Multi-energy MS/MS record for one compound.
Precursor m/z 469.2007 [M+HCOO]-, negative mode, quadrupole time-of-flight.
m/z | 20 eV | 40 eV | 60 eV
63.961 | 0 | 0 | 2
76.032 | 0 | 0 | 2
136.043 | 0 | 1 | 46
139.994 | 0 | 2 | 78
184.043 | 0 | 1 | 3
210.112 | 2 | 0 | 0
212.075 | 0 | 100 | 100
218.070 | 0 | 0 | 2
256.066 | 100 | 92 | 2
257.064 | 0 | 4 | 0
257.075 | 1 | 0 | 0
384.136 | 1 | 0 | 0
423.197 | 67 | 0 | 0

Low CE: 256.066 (C11H14NO4S-) most intense. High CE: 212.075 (C10H14NO2S-) most intense.
Annotate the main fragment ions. 423.197 C21H31N2O5S-; 256.066 C11H14NO4S-; 212.075 C10H14NO2S-; 139.994 C6H4O2S-; 136.043 C4H10NO2S-. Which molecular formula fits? C21H32N2O5S. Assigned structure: CCN(CC)S(=O)(=O)c1ccc(C(=O)OCC(=O)NC2CCCC(C)C2C)cc1.
